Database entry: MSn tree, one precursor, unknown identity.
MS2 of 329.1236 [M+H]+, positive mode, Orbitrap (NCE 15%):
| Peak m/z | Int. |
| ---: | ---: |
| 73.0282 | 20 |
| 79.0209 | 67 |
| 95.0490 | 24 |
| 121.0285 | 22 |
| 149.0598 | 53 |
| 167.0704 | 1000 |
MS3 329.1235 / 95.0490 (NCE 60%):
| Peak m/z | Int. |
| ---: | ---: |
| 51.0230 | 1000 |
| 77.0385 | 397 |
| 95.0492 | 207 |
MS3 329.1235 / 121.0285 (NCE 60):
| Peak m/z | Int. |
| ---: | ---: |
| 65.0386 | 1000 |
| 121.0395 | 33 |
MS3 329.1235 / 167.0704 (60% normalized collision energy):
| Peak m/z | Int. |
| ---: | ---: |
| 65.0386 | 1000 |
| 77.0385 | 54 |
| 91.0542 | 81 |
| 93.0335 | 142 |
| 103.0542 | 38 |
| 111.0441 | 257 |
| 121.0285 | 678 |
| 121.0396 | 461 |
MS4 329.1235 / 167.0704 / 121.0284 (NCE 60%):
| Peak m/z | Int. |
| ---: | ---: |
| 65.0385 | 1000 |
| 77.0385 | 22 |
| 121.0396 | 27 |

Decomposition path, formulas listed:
C15H21O8+, minus C9H14O7 gives C6H7O+
C15H21O8+, minus C8H16O6 gives C7H5O2+
C15H21O8+, minus C6H10O5 gives C9H11O3+, minus C2H6O gives C7H5O2+
1. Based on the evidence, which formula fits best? C15H20O8
2. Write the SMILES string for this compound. O=C(CCOC1OC(CO)C(O)C(O)C1O)c1ccc(O)cc1
3. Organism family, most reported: Pinaceae
